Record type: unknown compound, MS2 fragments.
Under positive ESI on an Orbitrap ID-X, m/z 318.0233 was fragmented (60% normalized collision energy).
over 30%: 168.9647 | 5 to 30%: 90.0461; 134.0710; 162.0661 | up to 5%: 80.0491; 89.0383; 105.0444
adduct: [M+H]+
neutral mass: 317.0164
precursor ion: C14H13BrN3O+
fragments: 168.9647 C7H6Br+, 162.0661 C8H8N3O+, 134.0710 C7H8N3+, 105.0444 C6H5N2+, 90.0461 C7H6+
formula: C14H12BrN3O
rdbe: 10
groups: aniline nitrogen; benzene ring; furan; pyrazole; aryl bromide
smiles: Brc1ccc(CNc2cc(-c3ccco3)[nH]n2)cc1
